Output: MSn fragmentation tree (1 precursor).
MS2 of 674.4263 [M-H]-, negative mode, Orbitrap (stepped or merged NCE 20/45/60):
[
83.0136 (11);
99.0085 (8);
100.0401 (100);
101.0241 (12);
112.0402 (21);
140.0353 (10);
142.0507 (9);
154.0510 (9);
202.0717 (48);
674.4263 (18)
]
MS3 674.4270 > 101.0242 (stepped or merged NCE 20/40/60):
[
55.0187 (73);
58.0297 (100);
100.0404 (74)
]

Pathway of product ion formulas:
C38H60NO9- -(C34H55NO6)-> C4H5O3-
{"formula": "C38H61NO9", "np_class": "Terpenoids > Triterpenoids > Oleanane triterpenoids", "smiles": "CC(=O)NC1C(OC2CCC3(C)C(CCC4(C)C3CC=C3C5CC(C)(C)CCC5(C(=O)O)C(O)CC34C)C2(C)C)OC(CO)C(O)C1O", "main_family": "Fabaceae"}
